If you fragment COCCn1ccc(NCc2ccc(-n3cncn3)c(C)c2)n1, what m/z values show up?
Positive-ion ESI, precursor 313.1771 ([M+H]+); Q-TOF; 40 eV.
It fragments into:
strong (>30%): 118.0661 [C8H8N+] 145.0769 172.0877 [C10H10N3+]
medium (5-30%): 91.0549 [C7H7+] 96.0560 [C4H6N3+] 117.0583 [C8H7N+] 122.0721 [C6H8N3+] 154.0986 [C7H12N3O+]
weak (<5%): 160.0878 [C9H10N3+]
Collision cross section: 172.8
